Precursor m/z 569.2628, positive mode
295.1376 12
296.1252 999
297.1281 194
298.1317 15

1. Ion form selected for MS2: [2M+Na]+
2. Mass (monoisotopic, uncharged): 273.1365
3. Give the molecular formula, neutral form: C16H19NO3
4. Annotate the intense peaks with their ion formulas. 296.1252 C16H19NNaO3+
5. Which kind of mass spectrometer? Bruker timsTOF Pro 2
6. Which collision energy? 40 eV
7. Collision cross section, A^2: 232.0
